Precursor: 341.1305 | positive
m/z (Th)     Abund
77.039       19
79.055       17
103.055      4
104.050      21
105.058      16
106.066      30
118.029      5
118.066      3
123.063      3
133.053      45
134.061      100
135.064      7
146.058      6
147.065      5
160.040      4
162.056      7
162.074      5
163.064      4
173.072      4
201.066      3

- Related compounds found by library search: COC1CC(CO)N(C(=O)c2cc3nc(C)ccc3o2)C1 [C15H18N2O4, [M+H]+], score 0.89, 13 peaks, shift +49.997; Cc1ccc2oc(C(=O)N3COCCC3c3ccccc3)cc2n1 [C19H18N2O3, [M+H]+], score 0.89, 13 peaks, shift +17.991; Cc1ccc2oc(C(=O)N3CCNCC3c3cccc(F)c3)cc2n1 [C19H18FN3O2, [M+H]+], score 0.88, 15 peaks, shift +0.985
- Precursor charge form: [M+H]+
- Exact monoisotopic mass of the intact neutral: 340.1223
- What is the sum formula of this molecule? C19H17FN2O3
- Identify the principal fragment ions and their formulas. 162.074 C10H9FN+; 134.061 C8H8NO+; 133.053 C8H7NO+; 106.066 C7H8N+; 105.058 C7H7N+
- Tentative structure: OC1CC(c2cccc(F)c2)N(C(=O)c2cc3nc(C)ccc3o2)C1
- Which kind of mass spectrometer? Bruker timsTOF Pro 2
- CE: 60 eV
- CCS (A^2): 178.7
